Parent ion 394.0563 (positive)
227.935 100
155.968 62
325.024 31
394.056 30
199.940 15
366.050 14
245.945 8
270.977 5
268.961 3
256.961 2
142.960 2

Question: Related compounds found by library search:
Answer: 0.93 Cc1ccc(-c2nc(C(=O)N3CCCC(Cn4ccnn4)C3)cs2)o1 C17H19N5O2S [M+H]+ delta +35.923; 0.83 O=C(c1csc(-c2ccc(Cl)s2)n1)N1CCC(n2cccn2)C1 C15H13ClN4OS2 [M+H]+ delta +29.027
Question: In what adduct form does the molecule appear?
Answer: [M+H]+
Question: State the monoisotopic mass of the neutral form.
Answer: 393.0485
Question: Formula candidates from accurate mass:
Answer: C16H16ClN5OS2 (+1.4 ppm), C14H12F4N3O4P (-2.9 ppm), C10H17FNO12P (+4.5 ppm); 188 CHNOPSFCl formulas within 10 ppm
Question: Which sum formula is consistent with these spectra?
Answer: C16H16ClN5OS2
Question: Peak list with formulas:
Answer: 325.024 C14H14ClN2OS2+; 270.977 C10H8ClN2OS2+; 227.935 C8H3ClNOS2+; 199.940 C7H3ClNS2+
Question: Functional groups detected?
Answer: amide, piperidine, thiophene, thiazole, aryl chloride
Question: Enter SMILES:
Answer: s1c(Cl)ccc1-c1nc(C(=O)N2CCCC(Cn3ccnn3)C2)cs1
Question: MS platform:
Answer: Bruker timsTOF Pro 2
Question: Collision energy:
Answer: 20/40/60 eV combined
Question: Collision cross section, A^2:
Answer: 187.3
